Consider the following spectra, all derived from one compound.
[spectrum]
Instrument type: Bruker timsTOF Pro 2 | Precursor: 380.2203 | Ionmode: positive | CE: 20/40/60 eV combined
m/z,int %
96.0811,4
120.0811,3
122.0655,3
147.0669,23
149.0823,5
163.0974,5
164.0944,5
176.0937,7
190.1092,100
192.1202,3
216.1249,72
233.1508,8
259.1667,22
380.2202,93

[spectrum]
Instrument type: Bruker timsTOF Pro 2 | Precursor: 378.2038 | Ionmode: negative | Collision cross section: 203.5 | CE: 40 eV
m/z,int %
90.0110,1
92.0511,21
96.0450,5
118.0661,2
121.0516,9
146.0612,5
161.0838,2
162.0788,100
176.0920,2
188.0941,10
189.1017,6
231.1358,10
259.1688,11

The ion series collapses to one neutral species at 379.2130 from 380.2203 as [M+H]+, 379.2111 from 378.2038 as [M-H]-.
formula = C20H25N7O
fragments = from the [M-H]- precursor, 259.1688 C13H19N6-; 231.1358 C11H15N6-; 188.0941 C9H10N5-; 162.0788 C7H8N5-; 92.0511 C6H6N-
smiles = Cc1nc(N2CCN(C(C)C(=O)Nc3ccccc3)CC2)c2cnn(C)c2n1
name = 2-(4-{1,6-dimethyl-1H-pyrazolo[3,4-d]pyrimidin-4-yl}piperazin-1-yl)-N-phenylpropanamide
